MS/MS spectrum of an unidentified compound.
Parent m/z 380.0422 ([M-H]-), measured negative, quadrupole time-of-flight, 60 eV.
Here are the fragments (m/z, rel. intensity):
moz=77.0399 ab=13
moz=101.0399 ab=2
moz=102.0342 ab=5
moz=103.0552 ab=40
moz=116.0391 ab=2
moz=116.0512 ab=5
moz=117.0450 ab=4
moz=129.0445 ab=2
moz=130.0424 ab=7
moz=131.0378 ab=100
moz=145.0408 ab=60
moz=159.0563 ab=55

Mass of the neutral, [M-H]- basis: 380.0422 + 1.0073 = 381.0495 Da
formula_candidates=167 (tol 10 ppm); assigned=C17H11ClF3N3O2; error=+0.8 ppm; rdbe=12
Observed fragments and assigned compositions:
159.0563 C9H7N2O-, loss of C8H3ClF3NO
145.0408 C8H5N2O-, loss of C9H5ClF3NO
117.0450 C7H5N2-, loss of C10H5ClF3NO2
77.0399 C6H5-, loss of C11H5ClF3N3O2
Proposed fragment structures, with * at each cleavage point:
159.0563 *Cn1ncc(=O)c2ccccc21
145.0408 *n1ncc(=O)c2ccccc21
The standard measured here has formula C17H11ClF3N3O2 and structure O=C(Cn1ncc(=O)c2ccccc21)Nc1c(Cl)cccc1C(F)(F)F.
